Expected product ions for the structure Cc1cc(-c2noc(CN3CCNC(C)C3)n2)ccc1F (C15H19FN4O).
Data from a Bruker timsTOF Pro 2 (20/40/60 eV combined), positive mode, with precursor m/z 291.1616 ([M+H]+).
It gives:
70.0654:15 82.0646:9 83.0598:2 84.0805:4 96.0800:2 98.0841:37 113.1077:100 114.0919:32 126.0912:5 153.1025:3 185.1294:14 236.1357:3
CCS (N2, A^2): 170.8
